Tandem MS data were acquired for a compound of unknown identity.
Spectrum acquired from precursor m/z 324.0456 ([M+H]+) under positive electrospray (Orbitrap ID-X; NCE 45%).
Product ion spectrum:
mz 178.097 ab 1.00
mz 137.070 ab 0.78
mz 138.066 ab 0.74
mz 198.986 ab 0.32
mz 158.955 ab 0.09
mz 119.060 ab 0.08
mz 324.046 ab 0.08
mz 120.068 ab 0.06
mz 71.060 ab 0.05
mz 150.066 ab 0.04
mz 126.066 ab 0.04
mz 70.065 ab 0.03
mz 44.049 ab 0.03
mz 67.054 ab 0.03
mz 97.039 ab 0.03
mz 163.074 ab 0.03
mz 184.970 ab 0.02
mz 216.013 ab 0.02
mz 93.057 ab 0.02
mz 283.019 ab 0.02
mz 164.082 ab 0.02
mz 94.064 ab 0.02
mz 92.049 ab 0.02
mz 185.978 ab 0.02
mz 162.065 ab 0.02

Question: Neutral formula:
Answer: C12H14BrN5O
Question: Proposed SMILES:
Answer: Brc1cnn(CC2CN(c3cc(OC)ncn3)C2)c1
Question: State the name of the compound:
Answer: 4-{3-[(4-bromo-1H-pyrazol-1-yl)methyl]azetidin-1-yl}-6-methoxypyrimidine
